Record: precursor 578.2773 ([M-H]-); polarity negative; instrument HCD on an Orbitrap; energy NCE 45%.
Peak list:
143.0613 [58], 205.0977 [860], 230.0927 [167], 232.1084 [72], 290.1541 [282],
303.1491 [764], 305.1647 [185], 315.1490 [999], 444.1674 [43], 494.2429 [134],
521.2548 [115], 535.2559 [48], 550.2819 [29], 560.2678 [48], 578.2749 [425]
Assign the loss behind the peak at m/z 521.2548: C2H3NO
Formula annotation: C34H37N5O4
Elucidated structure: Cc1c(NC(=O)c2ccc(C(C)(C)C)cc2)cccc1-c1cn(C)c(=O)c(Nc2ccc(C(=O)N3CCOCC3)cc2)n1
